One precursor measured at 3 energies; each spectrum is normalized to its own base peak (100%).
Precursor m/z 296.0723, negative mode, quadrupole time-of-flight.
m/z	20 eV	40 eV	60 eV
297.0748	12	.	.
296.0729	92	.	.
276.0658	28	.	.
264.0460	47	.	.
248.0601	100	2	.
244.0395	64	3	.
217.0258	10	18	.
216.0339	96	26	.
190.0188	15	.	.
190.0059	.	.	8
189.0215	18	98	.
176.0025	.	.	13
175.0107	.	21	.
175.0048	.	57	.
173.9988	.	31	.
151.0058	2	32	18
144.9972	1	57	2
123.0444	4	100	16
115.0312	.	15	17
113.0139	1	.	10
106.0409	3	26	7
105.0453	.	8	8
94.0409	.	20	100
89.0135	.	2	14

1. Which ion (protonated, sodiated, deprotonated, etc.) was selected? [M-H]-
2. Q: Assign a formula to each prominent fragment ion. 276.0658 C12H11ClN5O-; 264.0460 C11H8ClFN5-; 244.0395 C11H7ClN5-; 175.0048 C9H4ClN2-; 144.9972 C5H3ClFN2-; 106.0409 C5H4N3-; 94.0409 C4H4N3-; 89.0135 C5HN2-
3. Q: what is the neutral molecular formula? C12H13ClFN5O
4. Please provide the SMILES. COC1CN(c2ncc(Cl)cc2F)CC1c1c[nH]nn1
